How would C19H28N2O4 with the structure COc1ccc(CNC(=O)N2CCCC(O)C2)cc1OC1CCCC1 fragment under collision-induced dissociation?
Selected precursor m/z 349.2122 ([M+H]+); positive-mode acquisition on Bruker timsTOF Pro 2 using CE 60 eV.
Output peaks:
major, over 30%: 122.0371, 137.0604
moderate, 5 to 30%: 84.0818, 94.0423
CCS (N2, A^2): 189.5
